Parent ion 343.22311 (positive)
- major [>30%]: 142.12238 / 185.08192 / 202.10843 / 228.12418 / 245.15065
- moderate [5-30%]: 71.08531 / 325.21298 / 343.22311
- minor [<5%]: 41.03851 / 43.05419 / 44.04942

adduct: [M+H]+
formula: C18H26N6O
fragments: 325.21298 C18H25N6+; 245.15065 C12H17N6+; 228.12418 C12H14N5+; 202.10843 C10H12N5+; 185.08192 C10H9N4+; 142.12238 C8H16NO+; 71.08531 C5H11+; 43.05419 C3H7+
neutral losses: H2O (water) to 325.21298
smiles: CCC(CC)C(=O)NCCNc1ccc(Nc2cccc(C)n2)nn1
instrument: Orbitrap ID-X
collision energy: 45% (normalized)
